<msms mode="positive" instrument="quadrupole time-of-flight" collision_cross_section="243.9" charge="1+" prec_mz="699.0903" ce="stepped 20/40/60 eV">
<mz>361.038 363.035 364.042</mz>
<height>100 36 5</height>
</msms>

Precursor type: [2M+Na]+. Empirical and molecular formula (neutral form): C15H15ClN2O3S. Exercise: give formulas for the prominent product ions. 361.038 C15H15ClN2NaO3S+.
